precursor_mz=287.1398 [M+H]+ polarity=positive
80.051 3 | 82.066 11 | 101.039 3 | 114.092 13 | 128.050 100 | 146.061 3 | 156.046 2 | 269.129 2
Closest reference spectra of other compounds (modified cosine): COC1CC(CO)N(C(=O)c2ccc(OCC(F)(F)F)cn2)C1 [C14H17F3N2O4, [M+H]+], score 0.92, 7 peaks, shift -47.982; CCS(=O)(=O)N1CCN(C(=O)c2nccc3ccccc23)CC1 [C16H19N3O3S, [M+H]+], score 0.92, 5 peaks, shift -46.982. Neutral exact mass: 286.1317. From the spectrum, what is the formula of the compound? C16H18N2O3. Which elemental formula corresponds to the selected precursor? C16H19N2O3+. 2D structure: COC1CC(CO)N(C(=O)c2nccc3ccccc23)C1. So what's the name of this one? [(2S,4R)-1-(isoquinoline-1-carbonyl)-4-methoxypyrrolidin-2-yl]methanol. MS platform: Bruker timsTOF Pro 2. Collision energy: 40 eV. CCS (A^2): 162.2.
